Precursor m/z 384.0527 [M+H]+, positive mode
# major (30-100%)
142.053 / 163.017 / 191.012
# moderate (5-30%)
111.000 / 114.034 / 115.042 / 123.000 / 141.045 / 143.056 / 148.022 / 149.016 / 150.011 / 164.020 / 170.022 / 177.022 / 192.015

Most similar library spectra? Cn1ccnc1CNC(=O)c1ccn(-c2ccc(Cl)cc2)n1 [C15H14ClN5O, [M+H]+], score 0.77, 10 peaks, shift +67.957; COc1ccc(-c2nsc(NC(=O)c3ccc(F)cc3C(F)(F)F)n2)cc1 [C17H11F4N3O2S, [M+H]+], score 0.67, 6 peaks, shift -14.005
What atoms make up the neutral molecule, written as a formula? C17H10ClF4N3O
Major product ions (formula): 191.012 C8H3F4O+, 170.022 C8H3F3N+, 163.017 C7H3F4+
Enter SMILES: O=C(Nc1ccn(-c2ccccc2Cl)n1)c1ccc(F)cc1C(F)(F)F
Which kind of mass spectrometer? Bruker timsTOF Pro 2
Energy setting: 60 eV
Collision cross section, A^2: 178.4
